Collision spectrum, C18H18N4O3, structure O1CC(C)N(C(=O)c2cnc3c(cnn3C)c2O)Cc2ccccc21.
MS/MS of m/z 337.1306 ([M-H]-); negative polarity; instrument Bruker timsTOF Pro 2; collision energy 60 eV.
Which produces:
**strong, 30-100%** 133.0277, 147.0435, 148.0512
**medium, 5-30%** 79.0298, 119.0247, 132.0199, 146.0358, 173.0472, 190.0617, 231.0880
**weak, 0-5%** 64.0069, 91.0295, 118.0404, 119.0482, 121.0403, 131.0123, 160.0152, 175.0388, 191.0578, 213.0784
